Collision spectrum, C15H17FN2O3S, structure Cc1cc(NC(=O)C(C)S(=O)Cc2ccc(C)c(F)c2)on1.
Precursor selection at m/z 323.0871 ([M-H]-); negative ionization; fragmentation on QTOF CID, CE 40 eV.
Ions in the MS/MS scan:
+++ (>30%): [97.040	200.026]
++ (5-30%): [96.032	181.048]
+ (<5%): [124.028	151.051]
